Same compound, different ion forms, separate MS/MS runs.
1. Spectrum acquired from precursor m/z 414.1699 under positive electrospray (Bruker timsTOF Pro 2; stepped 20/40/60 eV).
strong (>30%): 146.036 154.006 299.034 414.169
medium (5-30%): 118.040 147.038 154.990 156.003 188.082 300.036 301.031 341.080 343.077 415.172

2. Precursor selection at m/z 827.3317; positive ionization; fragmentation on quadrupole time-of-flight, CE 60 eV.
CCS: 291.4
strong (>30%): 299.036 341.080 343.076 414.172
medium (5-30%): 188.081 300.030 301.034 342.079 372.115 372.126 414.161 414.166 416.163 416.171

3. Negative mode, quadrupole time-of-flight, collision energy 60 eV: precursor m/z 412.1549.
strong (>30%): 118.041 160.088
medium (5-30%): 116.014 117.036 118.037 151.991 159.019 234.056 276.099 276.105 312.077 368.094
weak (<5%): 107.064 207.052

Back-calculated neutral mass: 413.1626 from 414.1699 as [M+H]+; 413.1622 from 827.3317 as [2M+H]+; 413.1622 from 412.1549 as [M-H]-.
Formula: C21H24ClN5O2
Fragments: from the [M-H]- precursor, 160.088 C9H10N3-, 159.019 C8H3N2O2-, 151.991 C7H3ClNO-, 118.041 C6H4N3-, 116.014 C7H2NO-
Name: N-{3-chloro-4-[(2-methylpropyl)carbamoyl]phenyl}-1-(propan-2-yl)-1H-pyrazolo[3,4-b]pyridine-5-carboxamide
Smiles: CC(C)CNC(=O)c1ccc(NC(=O)c2cnc3c(cnn3C(C)C)c2)cc1Cl
